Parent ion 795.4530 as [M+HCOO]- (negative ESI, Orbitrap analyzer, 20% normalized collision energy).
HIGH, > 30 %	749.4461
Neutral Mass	750.4554
Formula	C41H66O12
Precursor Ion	C42H67O14-
Fragments	749.4461 C41H65O12-
Class	Prenol lipids / Triterpenoids
Np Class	Terpenoids > Triterpenoids
Groups	carboxylic acid; alcohol; glycoside
Name	alpha-Hederin
Smiles	CC1OC(OC2C(OC3CCC4(C)C(CCC5(C)C4CC=C4C6CC(C)(C)CCC6(C(=O)O)CCC45C)C3(C)CO)OCC(O)C2O)C(O)C(O)C1O
Reported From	Hedera helix, Kalopanax septemlobus, Hedera taurica, Acer pictum and 23 more
